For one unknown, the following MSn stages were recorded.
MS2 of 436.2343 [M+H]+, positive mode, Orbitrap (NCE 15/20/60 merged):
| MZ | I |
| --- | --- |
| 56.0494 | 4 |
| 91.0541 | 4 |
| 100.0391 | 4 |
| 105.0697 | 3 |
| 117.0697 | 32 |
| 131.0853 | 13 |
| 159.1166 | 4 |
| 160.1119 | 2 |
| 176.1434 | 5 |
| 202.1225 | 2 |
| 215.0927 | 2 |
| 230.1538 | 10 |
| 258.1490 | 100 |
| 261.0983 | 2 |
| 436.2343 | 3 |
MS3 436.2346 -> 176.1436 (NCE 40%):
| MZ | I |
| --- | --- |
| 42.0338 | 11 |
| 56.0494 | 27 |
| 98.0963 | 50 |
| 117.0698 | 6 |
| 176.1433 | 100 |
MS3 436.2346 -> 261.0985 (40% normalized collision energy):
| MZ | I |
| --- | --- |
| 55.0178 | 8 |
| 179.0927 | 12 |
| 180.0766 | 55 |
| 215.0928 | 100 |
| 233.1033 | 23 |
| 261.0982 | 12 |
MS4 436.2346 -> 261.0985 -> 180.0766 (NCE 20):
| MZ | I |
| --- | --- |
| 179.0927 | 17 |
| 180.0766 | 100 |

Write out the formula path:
C24H30N5O3+ -(C12H12N4O3)-> C12H18N+
C24H30N5O3+ -(C12H17N)-> C12H13N4O3+
- Chemical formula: C24H29N5O3
- Give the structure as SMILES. Cn1c(=O)n(C)c2nc(NC(=O)CCC(=O)N3CCC(C)(c4ccccc4)CC3)ccc21
